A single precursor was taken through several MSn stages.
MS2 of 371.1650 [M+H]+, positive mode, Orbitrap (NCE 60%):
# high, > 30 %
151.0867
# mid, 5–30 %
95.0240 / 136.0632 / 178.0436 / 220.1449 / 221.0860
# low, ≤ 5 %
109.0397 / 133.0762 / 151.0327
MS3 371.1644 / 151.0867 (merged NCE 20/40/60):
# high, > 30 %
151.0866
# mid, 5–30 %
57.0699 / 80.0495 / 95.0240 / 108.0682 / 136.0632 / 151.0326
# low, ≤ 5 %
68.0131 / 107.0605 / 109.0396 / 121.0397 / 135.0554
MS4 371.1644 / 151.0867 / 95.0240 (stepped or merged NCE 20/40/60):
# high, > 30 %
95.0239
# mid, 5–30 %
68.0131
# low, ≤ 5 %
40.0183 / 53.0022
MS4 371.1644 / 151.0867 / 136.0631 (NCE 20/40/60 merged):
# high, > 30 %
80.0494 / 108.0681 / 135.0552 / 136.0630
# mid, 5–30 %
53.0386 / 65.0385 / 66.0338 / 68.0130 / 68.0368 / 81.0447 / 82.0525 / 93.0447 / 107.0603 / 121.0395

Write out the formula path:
C18H23N6OS+, minus C10H12N4S gives C8H11N2O+, minus C4H8 gives C4H3N2O+
C18H23N6OS+, minus C10H12N4S gives C8H11N2O+, minus CH3 gives C7H8N2O+
1. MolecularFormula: C18H22N6OS
2. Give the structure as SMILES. CC(C)(C)c1[nH]ncc1C(=O)N1CCN(c2ncnc3sccc23)CC1
